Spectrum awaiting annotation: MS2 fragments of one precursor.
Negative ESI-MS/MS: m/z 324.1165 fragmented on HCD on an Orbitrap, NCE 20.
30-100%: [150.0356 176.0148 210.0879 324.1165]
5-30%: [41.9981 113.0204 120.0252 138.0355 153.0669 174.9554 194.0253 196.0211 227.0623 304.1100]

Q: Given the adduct [M-H]-, what is the neutral mass? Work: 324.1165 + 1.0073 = 325.1238 Da.
Formula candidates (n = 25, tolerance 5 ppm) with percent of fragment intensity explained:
C15H17F2N3O3 -0.1 ppm, 97%
C10H18ClF2N7O +2.6 ppm, 84%
C8H14F3N9O2 +4.7 ppm, 86%
Fragments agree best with C15H17F2N3O3, which has 8 rings plus double bonds and a -0.1 ppm error.
How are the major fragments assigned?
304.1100 C15H15FN3O3-, loss of hydrogen fluoride (FH)
210.0879 C9H12N3O3-, loss of C6H4F2
196.0211 C9H4F2NO2-, loss of C6H12N2O
176.0148 C9H3FNO2-, loss of C6H13FN2O
150.0356 C8H5FNO-, loss of C7H11FN2O2
138.0355 C7H5FNO-, loss of C8H11FN2O2
120.0252 C7H3FN-, loss of C8H13FN2O3
113.0204 C6H3F2-, loss of C9H13N3O3
41.9981 CNO-, loss of C14H16F2N2O2; cyanate
Substructure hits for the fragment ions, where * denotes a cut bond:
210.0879 *C(=O)NCC(=O)N1CC(=O)N(C)C(C)C1
196.0211 *C(=O)CNC(=O)c1ccc(F)cc1F
113.0204 *c1ccc(F)cc1F
The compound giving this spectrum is N-[2-(3,4-dimethyl-5-oxopiperazin-1-yl)-2-oxoethyl]-2,4-difluorobenzamide, C15H17F2N3O3, SMILES O=C(CNC(=O)c1ccc(F)cc1F)N1CC(=O)N(C)C(C)C1.
